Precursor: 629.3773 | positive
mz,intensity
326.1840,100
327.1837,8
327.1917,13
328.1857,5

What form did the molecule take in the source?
[2M+Na]+
What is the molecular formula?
C17H25N3O2
Which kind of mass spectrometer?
Bruker timsTOF Pro 2
CE:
20 eV
CCS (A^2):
243.1
